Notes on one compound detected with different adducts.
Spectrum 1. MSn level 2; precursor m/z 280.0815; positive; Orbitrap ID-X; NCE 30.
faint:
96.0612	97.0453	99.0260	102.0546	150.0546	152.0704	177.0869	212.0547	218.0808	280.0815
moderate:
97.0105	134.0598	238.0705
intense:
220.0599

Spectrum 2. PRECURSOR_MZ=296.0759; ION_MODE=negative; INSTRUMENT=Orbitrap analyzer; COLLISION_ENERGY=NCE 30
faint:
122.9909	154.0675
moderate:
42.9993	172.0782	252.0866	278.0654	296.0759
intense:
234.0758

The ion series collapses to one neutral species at 297.0848 from 280.0815 as [M+H-H2O]+, 297.0832 from 296.0759 as [M-H]-.
{"formula": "C12H16BNO5S", "fragments": "from the [M+H-H2O]+ precursor, 238.0705 C10H13BNO3S+; 220.0599 C10H11BNO2S+; 134.0598 C8H8NO+; 99.0260 C5H7S+; 97.0105 C5H5S+", "name": "Vaborbactam", "smiles": "c1ccc(CC(=O)NC2CCC(CC(=O)O)OB2O)s1"}
